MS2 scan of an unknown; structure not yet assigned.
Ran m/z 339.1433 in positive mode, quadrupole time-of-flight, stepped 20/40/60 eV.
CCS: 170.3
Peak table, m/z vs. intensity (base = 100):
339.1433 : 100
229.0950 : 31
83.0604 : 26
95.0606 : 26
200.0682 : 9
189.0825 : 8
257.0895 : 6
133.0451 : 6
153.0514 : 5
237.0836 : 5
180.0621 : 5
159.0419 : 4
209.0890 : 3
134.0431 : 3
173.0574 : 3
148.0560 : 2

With [M+H]+ as the ion type, we get M = 339.1433 - 1.0073 = 338.1360.
56 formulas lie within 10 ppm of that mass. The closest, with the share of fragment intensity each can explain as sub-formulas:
C11H15FN10O2 -1.0 ppm, 96%
C16H17F3N4O +1.7 ppm, 100%
C12H19N8O2P -2.5 ppm, 96%
Most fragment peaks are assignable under C16H17F3N4O, so it is kept (+1.7 ppm, RDBE 9).
Proposed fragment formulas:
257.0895 C12H12F3N2O+, loss of C4H6N2
229.0950 C11H12F3N2+, loss of C5H6N2O
200.0682 C10H9F3N+, loss of C6H9N3O
95.0606 C5H7N2+, loss of C11H11F3N2O
83.0604 C4H7N2+, loss of C12H11F3N2O
Answer: 4-[(1-methyl-1H-imidazol-5-yl)methyl]-3-[2-(trifluoromethyl)phenyl]piperazin-2-one; C16H17F3N4O; Cn1cncc1CN1CCNC(=O)C1c1ccccc1C(F)(F)F
